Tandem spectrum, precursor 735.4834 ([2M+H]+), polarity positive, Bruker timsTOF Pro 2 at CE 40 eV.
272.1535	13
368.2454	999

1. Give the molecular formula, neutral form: C21H29N5O
2. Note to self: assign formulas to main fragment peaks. 368.2454 C21H30N5O+
3. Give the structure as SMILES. C1CN(C(=O)c2cncc(-c3cnn(C)c3)c2)CCN1C1CCC(C)CC1
